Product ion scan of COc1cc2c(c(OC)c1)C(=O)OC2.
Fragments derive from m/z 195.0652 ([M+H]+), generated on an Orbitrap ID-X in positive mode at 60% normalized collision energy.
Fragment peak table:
109.0644; 1.00 (C7H9O+) / 79.0538; 0.81 (C6H7+) / 95.0488; 0.57 (C6H7O+) / 94.0409; 0.42 (C6H6O+) / 151.0388; 0.37 (C8H7O3+) / 81.0695; 0.29 / 66.0460; 0.21 / 53.0383; 0.19
